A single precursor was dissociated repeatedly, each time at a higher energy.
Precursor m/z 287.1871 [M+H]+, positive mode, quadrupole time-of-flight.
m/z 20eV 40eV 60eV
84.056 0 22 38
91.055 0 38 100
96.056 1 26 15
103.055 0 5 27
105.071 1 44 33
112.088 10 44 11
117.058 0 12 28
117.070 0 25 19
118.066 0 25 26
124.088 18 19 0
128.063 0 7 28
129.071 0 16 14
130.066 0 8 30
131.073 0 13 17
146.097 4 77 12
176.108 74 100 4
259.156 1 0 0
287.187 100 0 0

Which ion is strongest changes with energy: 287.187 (C16H23N4O+) at the low end, 91.055 (C7H7+) at the high end.
FORMULA: C16H22N4O
SMILES: CCn1nnc(C)c1CN1CCOC(c2ccccc2)C1
